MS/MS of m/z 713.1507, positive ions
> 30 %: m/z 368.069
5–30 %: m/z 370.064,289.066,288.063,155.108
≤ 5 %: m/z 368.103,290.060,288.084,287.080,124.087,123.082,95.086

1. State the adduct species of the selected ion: [2M+Na]+
2. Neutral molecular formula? C15H20ClNO4S
3. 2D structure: COC(=O)C1(NS(=O)(=O)c2cccc(Cl)c2)CCCCCC1
4. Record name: methyl 1-(3-chlorobenzenesulfonamido)cycloheptane-1-carboxylate
5. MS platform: Bruker timsTOF Pro 2
6. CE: 60 eV
7. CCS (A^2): 256.4
